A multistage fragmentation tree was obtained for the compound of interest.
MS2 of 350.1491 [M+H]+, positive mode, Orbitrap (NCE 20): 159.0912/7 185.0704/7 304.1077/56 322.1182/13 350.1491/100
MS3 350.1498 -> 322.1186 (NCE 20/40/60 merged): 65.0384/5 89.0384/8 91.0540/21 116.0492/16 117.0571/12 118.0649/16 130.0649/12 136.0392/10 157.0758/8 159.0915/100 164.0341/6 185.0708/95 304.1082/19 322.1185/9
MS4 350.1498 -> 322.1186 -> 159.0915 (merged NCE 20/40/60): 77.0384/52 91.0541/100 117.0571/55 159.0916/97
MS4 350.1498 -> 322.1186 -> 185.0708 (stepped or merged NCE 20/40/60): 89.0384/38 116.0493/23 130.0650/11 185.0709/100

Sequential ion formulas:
C20H20N3O3+ -(C2H4)-> C18H16N3O3+ -(C8H5NO3)-> C10H11N2+
C20H20N3O3+ -(C2H4)-> C18H16N3O3+ -(C7H7NO2)-> C11H9N2O+
What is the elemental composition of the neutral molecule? C20H19N3O3. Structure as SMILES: c1c(C)nn(-c2ccccc2)c1C(=O)Nc1cccc(C(=O)OCC)c1. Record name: ETHYL 3-(3-METHYL-1-PHENYL-1H-PYRAZOLE-5-AMIDO)BENZOATE.
